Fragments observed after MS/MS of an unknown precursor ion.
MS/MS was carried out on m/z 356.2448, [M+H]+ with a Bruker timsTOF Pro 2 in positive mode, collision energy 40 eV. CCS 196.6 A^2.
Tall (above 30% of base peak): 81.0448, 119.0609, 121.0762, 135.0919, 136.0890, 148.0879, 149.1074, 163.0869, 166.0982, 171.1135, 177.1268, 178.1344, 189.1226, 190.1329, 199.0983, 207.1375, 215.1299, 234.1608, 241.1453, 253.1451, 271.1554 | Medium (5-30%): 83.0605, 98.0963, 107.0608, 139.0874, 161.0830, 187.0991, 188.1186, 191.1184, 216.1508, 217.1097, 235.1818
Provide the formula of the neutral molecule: C20H29N5O
2D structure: c1cc(CNC2CCOC2c2cnn(CC3CC3)c2)n(C2CCCC2)n1
Which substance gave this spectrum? (2R,3S)-N-[(1-cyclopentyl-1H-pyrazol-5-yl)methyl]-2-[1-(cyclopropylmethyl)-1H-pyrazol-4-yl]oxolan-3-amine
